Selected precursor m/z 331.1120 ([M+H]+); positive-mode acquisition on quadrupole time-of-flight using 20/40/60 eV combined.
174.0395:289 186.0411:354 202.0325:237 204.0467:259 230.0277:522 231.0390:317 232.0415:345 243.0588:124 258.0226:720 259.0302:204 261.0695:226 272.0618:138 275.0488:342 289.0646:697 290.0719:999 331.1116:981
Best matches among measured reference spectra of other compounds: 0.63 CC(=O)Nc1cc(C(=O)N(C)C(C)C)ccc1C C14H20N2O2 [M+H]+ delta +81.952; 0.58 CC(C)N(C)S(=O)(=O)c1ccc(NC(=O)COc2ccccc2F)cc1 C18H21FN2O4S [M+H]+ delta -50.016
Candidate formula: C17H18N2O3S
Elemental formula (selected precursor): C17H19N2O3S+
What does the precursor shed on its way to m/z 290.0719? C3H5
Top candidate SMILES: C=CCOc1ccc(C=Cc2ncc(C(=O)NC)s2)cc1OC
